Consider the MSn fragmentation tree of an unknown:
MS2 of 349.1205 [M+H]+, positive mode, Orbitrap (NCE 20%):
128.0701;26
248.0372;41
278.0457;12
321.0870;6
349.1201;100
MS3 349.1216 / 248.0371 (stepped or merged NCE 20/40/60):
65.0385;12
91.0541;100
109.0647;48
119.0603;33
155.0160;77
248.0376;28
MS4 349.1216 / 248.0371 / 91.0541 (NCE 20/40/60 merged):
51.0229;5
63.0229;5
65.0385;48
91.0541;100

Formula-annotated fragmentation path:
C17H21N2O4S+, minus C5H11NO gives C12H10NO3S+, minus C5H3NO3S gives C7H7+
Question: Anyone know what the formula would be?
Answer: C17H20N2O4S
Question: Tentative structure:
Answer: Cc1ccc(S(=O)(=O)n2ccc(C(=O)N3CCC(CO)C3)c2)cc1
Question: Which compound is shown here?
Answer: {1-[1-(4-methylbenzenesulfonyl)-1H-pyrrole-3-carbonyl]pyrrolidin-3-yl}methanol
